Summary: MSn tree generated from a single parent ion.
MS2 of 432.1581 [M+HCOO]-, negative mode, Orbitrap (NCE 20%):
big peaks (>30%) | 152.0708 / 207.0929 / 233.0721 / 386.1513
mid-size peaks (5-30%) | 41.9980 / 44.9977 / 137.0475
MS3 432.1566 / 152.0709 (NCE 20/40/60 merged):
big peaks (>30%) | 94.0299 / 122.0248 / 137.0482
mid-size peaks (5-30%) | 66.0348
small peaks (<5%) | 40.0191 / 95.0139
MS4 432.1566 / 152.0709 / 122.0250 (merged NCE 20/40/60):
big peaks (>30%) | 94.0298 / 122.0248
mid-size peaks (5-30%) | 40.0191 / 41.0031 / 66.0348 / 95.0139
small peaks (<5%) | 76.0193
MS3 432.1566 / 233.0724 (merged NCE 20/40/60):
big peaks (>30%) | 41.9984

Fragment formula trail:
C21H23FN3O6-, minus C13H13FN2O4 gives C8H10NO2-, minus C2H6 gives C6H4NO2-
Q: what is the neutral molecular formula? C20H22FN3O4. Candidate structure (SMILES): c1cc(NC(=O)NCC2CC(=O)N(c3ccc(F)cc3)C2)c(OC)c(OC)c1.
